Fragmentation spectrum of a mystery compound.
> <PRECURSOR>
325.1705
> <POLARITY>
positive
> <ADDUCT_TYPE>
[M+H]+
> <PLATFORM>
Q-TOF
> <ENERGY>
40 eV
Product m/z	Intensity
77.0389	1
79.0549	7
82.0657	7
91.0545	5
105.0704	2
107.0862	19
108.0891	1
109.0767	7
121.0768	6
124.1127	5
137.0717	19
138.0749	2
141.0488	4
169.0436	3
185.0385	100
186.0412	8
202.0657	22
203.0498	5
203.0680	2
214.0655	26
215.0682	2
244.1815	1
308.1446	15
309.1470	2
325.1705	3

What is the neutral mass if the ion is [M+H]+? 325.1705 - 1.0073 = 324.1632 Da.
Q: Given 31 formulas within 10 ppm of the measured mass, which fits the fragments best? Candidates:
C15H21F5N2 +2.3 ppm, 82%
C13H18F2N8 +3.0 ppm, 83%
C15H24N4O2S +3.8 ppm, 92%
m/z 141.0488: C6H9N2S+ (C15H24N4O2S); unassigned (C13H18F2N8).
Fragment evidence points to C15H24N4O2S; deviation +3.8 ppm, 6 rings plus double bonds.
Top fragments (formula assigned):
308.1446 C15H22N3O2S+, loss of ammonia (H3N)
214.0655 C8H12N3O2S+, loss of C7H13N
124.1127 C8H14N+, loss of C7H11N3O2S
121.0768 C7H9N2+, loss of C8H16N2O2S
109.0767 C6H9N2+, loss of C9H16N2O2S
107.0862 C8H11+, loss of C7H14N4O2S
91.0545 C7H7+, loss of C8H18N4O2S
82.0657 C5H8N+, loss of C10H17N3O2S
79.0549 C6H7+, loss of C9H18N4O2S
Here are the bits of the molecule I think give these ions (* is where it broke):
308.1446 *CC12CCC(CC1)CN2S(=O)(=O)c1cn2c(n1)CCCC2
214.0655 *CN(*)S(=O)(=O)c1cn2c(n1)CCCC2
121.0768 *c1cn2c(n1)CCCC2
What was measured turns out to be NCC12CCC(CC1)CN2S(=O)(=O)c1cn2c(n1)CCCC2, i.e. C15H24N4O2S.
